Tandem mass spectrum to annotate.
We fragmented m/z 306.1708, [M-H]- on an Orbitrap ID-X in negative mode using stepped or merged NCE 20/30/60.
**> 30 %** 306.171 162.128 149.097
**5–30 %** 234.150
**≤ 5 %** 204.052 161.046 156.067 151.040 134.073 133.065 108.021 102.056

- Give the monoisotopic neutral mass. 307.1784
- Formula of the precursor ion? C17H24NO4-
- What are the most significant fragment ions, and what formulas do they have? 234.150 C14H20NO2-, 162.128 C11H16N-, 149.097 C10H13O-
- Give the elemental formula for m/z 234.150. C14H20NO2-
- Assign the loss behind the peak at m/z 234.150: C3H4O2
- Formula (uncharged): C17H25NO4
- Calc. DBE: 6
- Functional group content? carboxylic acid, amide, benzene ring
- Structure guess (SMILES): CC(Oc1cccc(C(C)(C)C)c1)C(=O)N(C)CCC(=O)O
